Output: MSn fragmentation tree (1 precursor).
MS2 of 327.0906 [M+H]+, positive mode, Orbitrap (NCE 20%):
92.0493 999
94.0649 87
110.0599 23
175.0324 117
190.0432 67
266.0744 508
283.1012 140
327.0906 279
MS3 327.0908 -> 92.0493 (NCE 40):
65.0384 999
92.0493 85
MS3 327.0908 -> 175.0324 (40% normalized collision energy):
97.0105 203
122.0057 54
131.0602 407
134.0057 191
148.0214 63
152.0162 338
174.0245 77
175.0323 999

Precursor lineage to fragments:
C16H15N4O2S+ -(C10H9N3O2S)-> C6H6N+
C16H15N4O2S+ -(C7H8N2O2)-> C9H7N2S+
Q: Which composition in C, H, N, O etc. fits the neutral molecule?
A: C16H14N4O2S
Q: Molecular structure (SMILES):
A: O=C(NCc1nccnc1-c1cccs1)OCc1cccnc1
